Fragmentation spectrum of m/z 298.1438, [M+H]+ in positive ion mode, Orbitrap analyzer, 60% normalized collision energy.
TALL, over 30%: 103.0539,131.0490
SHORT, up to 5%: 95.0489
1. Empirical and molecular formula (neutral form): C18H19NO3
2. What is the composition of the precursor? C18H20NO3+
3. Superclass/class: Cinnamic acid amides
4. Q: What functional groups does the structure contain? amide, alcohol, methoxy, benzene ring
5. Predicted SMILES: COc1ccc(C(O)CNC(=O)C=Cc2ccccc2)cc1
6. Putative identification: (-)-aegeline
7. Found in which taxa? Aegle marmelos, Zanthoxylum coriaceum, Zanthoxylum acuminatum
